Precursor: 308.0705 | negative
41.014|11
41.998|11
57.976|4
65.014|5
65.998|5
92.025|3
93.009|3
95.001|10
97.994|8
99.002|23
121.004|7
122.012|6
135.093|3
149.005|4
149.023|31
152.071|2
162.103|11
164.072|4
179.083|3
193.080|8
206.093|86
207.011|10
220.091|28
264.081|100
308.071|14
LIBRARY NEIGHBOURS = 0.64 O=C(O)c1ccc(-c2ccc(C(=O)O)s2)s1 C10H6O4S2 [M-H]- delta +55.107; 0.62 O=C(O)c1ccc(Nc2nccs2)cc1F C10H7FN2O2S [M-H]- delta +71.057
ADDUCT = [M-H]-
NEUTRAL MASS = 309.0783
FORMULA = C13H15N3O4S
FRAGMENTS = 264.081 C12H14N3O2S-; 220.091 C11H14N3S-; 41.998 CNO-
DIAGNOSTIC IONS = 41.998 = cyanate
SMILES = CC(C)CC(NC(=O)c1cnc2sccn2c1=O)C(=O)O
INSTRUMENT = Orbitrap ID-X, MSn scans merged into one pseudo-MS2
COLLISION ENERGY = stepped or merged NCE 15/20/40/60
